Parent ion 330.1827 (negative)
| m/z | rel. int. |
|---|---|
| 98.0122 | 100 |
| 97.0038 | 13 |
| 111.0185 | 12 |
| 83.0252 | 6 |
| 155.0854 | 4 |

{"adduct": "[M-H]-", "candidate_formulas": "C11H25N9OS (-0.9 ppm), C18H25N3O3 (+1.2 ppm), C16H24F3N3O (+8.5 ppm), C15H29N3O3S (-9.0 ppm), C10H26FN5O6 (+9.9 ppm); 24 CHNOPSFCl formulas within 10 ppm", "formula": "C18H25N3O3", "fragments": "111.0185 C4H3N2O2-, 98.0122 C3H2N2O2-, 97.0038 C3HN2O2-, 83.0252 C3H3N2O-", "groups": "amide, imide, urea, benzene ring", "smiles": "CN(C)C(=O)c1cccc(CCN2C(=O)NC(C(C)(C)C)C2=O)c1", "instrument": "Bruker timsTOF Pro 2", "collision_energy": "60 eV", "ccs": "179.4"}
